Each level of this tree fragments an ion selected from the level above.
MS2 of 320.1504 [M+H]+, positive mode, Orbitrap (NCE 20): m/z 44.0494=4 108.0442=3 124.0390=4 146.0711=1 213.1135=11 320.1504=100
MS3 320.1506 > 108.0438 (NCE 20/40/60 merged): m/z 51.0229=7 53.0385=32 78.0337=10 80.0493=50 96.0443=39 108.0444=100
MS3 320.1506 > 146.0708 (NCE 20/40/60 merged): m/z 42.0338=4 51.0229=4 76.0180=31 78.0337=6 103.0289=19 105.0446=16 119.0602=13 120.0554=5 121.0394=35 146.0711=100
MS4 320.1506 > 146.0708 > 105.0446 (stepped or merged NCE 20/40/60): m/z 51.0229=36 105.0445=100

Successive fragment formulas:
C18H18N5O+ -(C12H12N4)-> C6H6NO+
C18H18N5O+ -(C10H10N2O)-> C8H8N3+ -(C2H3N)-> C6H5N2+
Formula: C18H17N5O
Best-matching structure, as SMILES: N#Cc1ccc(N2CC3CN(C(=O)c4ccccn4)CC3C2)nc1
